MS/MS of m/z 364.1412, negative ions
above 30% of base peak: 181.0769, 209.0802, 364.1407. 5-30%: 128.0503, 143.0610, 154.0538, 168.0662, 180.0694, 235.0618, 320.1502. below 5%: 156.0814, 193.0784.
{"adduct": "[M-H]-", "formula": "C19H19N5O3", "fragments": "235.0618 C13H7N4O-; 209.0802 C9H11N3O3-; 128.0503 C9H6N-", "smiles": "Cc1c(C(=O)N(C2CC2)C(C)C(=O)O)nnn1-c1cccc2ncccc12", "instrument": "Bruker timsTOF Pro 2", "collision_energy": "stepped 20/40/60 eV", "ccs": "183.9"}
